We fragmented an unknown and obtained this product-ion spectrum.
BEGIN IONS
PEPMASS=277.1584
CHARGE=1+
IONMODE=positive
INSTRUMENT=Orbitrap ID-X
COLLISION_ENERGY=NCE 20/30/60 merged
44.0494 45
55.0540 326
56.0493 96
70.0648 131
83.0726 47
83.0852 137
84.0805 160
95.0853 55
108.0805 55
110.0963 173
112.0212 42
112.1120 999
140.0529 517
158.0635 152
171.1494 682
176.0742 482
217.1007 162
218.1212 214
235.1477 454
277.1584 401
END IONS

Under [M+H]+, neutral M equals 277.1584 - 1.0073 = 276.1511 Da.
Mass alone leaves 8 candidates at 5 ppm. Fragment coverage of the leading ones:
C10H18F2N6O +0.4 ppm, 86%
C20H20O -1.1 ppm, 23%
C12H24N2O3S +1.3 ppm, 99%
C12H22ClFN4 -2.1 ppm, 45%
C13H17FN6 +4.5 ppm, 72%
No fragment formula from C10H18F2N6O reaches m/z 140.0529, yet C12H24N2O3S explains it as C7H10NS+.
Formula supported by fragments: C12H24N2O3S, +1.3 ppm, RDBE 2.
Peak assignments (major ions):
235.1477 C10H23N2O2S+, loss of ketene (C2H2O)
176.0742 C7H14NO2S+, loss of C5H11NO
171.1494 C9H19N2O+, loss of C3H6O2S
140.0529 C7H10NS+, loss of C5H15NO3
112.1120 C7H14N+, loss of C5H11NO3S
Matched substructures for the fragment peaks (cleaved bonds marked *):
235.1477 *NC1CCN(S(=O)(=O)C(C)C)CC1CC
171.1494 *N1CCC(NC(C)=O)C(CC)C1
112.1120 *C1CCN(*)CC1CC
Best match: CCC1CN(S(=O)(=O)C(C)C)CCC1NC(C)=O [C12H24N2O3S]
